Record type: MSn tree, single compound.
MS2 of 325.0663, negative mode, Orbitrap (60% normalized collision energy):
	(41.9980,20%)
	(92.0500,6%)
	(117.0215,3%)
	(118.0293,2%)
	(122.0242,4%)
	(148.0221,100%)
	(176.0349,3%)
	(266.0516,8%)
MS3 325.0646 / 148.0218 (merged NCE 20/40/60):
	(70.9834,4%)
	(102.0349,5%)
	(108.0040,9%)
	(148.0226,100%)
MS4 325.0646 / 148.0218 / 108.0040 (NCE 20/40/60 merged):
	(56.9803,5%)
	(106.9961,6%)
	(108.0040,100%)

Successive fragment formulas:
C17H13N2O3S-, minus C9H7NO3 gives C8H6NS-, minus C2H2N gives C6H4S-
adduct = [M-H]-
formula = C17H14N2O3S
smiles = c1cc(NC(=O)c2ccc3nc(C)sc3c2)ccc1C(=O)OC
